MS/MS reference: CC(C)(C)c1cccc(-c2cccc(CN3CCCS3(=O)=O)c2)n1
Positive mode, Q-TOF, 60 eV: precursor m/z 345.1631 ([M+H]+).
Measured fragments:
Tall [> 30 %] | 225.1520 [C16H19N+], 210.1282 [C15H16N+]
Medium [5–30 %] | 224.1440 [C16H18N+], 223.1335 [C16H17N+], 209.1205 [C15H15N+], 208.1128 [C15H14N+], 195.1045 [C14H13N+], 182.0969
Short [≤ 5 %] | 253.1707 [C17H21N2+], 237.1393 [C16H17N2+], 194.0970 [C14H12N+], 168.0813 [C12H10N+], 167.0741 [C12H9N+]
